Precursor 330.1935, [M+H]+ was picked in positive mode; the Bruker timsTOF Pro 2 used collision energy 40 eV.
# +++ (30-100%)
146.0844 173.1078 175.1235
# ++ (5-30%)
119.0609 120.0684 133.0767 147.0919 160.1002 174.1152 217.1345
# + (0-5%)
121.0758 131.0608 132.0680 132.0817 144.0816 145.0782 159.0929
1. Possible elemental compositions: C11H29Cl2N7 (+0.2 ppm), C16H28ClN3O2 (-2.4 ppm), C17H23N5O2 (+3.2 ppm), C12H23F4N5O (+7.1 ppm), C22H23N3 (-9.0 ppm); 25 CHNOPSFCl formulas within 10 ppm
2. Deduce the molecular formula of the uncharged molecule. C17H23N5O2
3. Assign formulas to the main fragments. 175.1235 C11H15N2+, 174.1152 C11H14N2+, 173.1078 C11H13N2+, 160.1002 C10H12N2+, 147.0919 C9H11N2+, 146.0844 C9H10N2+, 133.0767 C8H9N2+, 119.0609 C7H7N2+
4. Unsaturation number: 9
5. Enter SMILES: CC(=O)N1CC(C)CN(Cc2nc(N(C)C)no2)c2ccccc21
